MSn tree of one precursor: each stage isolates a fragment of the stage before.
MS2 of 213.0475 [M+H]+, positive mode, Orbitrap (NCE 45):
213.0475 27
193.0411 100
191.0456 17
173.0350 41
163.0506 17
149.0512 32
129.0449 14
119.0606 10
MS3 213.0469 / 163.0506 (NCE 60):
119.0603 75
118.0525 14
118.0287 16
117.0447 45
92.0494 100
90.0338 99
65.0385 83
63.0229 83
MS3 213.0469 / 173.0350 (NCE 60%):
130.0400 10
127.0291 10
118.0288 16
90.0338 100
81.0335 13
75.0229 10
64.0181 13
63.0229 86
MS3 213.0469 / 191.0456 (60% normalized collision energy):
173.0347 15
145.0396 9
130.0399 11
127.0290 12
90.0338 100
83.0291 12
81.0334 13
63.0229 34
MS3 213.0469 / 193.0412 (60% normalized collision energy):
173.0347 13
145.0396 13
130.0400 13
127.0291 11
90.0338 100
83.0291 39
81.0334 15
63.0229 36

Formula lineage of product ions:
C9H7F2N2O2+, minus CF2 gives C8H7N2O2+
C9H7F2N2O2+, minus F2H2 gives C9H5N2O2+
C9H7F2N2O2+, minus FH gives C9H6FN2O2+
FORMULA	C9H6F2N2O2
SMILES	O=C(O)c1ccc2nc(C(F)F)[nH]c2c1
